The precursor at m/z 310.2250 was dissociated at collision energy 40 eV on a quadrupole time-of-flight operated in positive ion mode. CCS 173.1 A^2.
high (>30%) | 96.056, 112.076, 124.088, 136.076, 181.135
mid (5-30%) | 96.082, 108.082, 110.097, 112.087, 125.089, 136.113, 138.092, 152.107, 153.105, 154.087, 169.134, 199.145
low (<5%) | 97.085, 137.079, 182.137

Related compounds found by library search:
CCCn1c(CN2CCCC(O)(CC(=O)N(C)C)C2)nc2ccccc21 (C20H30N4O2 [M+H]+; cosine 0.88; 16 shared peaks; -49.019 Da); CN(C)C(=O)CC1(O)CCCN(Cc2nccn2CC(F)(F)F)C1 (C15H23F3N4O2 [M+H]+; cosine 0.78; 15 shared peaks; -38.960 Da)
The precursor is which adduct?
[M+H]+
Which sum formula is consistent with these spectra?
C15H27N5O2
Annotated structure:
CCn1nnc(C)c1CN1CCCC(O)(CC(=O)N(C)C)C1
